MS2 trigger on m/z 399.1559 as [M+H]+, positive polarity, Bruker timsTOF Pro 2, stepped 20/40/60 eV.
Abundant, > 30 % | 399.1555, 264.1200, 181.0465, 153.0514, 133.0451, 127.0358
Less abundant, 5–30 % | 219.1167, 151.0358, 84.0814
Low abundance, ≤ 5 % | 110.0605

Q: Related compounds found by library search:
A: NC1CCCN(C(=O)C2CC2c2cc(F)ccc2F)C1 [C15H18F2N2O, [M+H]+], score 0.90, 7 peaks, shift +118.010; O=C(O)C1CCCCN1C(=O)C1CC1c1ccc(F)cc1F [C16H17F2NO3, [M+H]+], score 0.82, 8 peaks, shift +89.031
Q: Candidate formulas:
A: C14H27F4O6P (+1.2 ppm), C19H24F2N2O3S (+2.6 ppm), C20H31O2PS2 (-4.2 ppm), C16H31ClN2O3S2 (+5.4 ppm), C11H25F3N4O6S (+9.9 ppm); 142 CHNOPSFCl formulas within 10 ppm
Q: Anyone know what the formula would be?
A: C19H24F2N2O3S
Q: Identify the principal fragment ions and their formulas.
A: 264.1200 C15H16F2NO+; 181.0465 C10H7F2O+; 153.0514 C9H7F2+; 133.0451 C9H6F+; 127.0358 C7H5F2+
Q: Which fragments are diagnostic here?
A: 84.0814 = tetrahydropyridinium (piperidine type)
Q: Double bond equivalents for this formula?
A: 8
Q: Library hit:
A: 4-{1-[2-(2,6-difluorophenyl)cyclopropanecarbonyl]piperidin-4-yl}-1lambda6-thiomorpholine-1,1-dione
Q: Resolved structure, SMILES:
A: O=C(C1CC1c1c(F)cccc1F)N1CCC(N2CCS(=O)(=O)CC2)CC1
